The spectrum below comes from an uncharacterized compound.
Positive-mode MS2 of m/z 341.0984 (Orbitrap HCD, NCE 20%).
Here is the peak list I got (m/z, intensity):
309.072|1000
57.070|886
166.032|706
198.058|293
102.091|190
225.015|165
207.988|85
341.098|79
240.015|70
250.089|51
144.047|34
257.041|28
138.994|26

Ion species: [M+H]+. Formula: C15H20N2O3S2. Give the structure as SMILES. COC(=O)c1c(NC(=S)NC(=O)C(C)(C)C)sc2c1CCC2.
